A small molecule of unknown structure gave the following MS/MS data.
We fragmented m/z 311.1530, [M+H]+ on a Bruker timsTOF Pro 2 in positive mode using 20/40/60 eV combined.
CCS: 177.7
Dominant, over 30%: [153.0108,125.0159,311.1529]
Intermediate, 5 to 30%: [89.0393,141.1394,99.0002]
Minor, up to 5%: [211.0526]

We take [M+H]+, so the intact neutral weighs 311.1530 - 1.0073 = 310.1457 Da.
Formula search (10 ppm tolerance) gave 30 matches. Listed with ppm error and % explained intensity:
C11H20F2N4O4 +1.5 ppm, 100%
C14H22N4O2S -2.0 ppm, 100%
C16H23ClN2O2 +3.0 ppm, 100%
C10H18N10S +6.6 ppm, 100%
Coverage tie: C16H23ClN2O2 and C10H18N10S. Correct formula C16H23ClN2O2, mass error +3.0 ppm, RDBE 6.
Major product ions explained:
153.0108 C8H6ClO+, loss of C8H18N2O
141.1394 C8H17N2+, loss of C8H7ClO2
125.0159 C7H6Cl+, loss of C9H18N2O2; chlorobenzyl
89.0393 C7H5+, loss of C9H19ClN2O2
Best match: 1-[4-(4-chloro-2-methylbenzoyl)-3-methylpiperazin-1-yl]propan-2-ol (C16H23ClN2O2), SMILES Cc1cc(Cl)ccc1C(=O)N1CCN(CC(C)O)CC1C
